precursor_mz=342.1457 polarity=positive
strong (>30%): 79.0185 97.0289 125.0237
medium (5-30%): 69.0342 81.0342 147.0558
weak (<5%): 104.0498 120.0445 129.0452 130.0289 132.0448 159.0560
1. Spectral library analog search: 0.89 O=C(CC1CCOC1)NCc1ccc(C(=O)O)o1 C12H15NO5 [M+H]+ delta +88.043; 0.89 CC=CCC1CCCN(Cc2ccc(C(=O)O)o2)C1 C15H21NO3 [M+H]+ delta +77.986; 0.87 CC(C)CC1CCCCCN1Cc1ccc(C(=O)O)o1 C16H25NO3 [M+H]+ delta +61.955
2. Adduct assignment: [M+H]+
3. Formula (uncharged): C18H19N3O4
4. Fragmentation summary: 147.0558 C8H7N2O+, 130.0289 C8H4NO+, 129.0452 C8H5N2+, 125.0237 C6H5O3+, 97.0289 C5H5O2+, 81.0342 C5H5O+, 79.0185 C5H3O+, 69.0342 C4H5O+
5. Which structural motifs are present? carboxylic acid; tertiary amine; benzene ring; furan; pyrimidine
6. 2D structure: CC(C)N(Cc1nc2ccccc2c(=O)[nH]1)Cc1ccc(C(=O)O)o1
7. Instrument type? Bruker timsTOF Pro 2
8. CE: 60 eV
9. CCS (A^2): 176.1
